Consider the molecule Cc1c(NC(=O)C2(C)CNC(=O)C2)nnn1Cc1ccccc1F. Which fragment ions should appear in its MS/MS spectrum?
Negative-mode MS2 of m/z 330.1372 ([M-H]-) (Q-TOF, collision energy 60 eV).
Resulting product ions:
116.050	100
130.065	23
149.071	18
108.046	17
95.030	14
109.046	10
75.025	7
81.046	5
96.046	3
Collision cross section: 183.5
